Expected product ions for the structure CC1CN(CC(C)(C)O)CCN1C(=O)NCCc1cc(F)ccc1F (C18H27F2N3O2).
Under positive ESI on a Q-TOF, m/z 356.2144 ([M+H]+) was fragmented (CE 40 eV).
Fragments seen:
# M/Z,Relative
70.066,2.8
84.082,4.8
86.097,2.9
97.077,5.5
98.084,5.7
98.097,8.3
99.092,7.2
112.113,16.3
126.128,5.2
140.131,26.7
141.052,2.5
155.155,100.0
173.165,47.8
181.134,3.3
267.131,2.0
Collision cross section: 179.6
